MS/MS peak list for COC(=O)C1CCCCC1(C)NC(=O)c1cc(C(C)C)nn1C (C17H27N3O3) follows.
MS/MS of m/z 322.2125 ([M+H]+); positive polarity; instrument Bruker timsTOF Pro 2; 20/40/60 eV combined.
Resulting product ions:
83.0602;34 <C4H7N2+>
95.0857;8 <C7H11+>
109.0400;3 <C5H5N2O+>
125.1077;9 <C7H13N2+>
126.0667;17 <C5H8N3O+>
151.0869;4 <C8H11N2O+>
152.0846;2
168.1139;27 <C8H14N3O+>
194.0932;5 <C9H12N3O2+>
322.2135;100 <C17H28N3O3+>
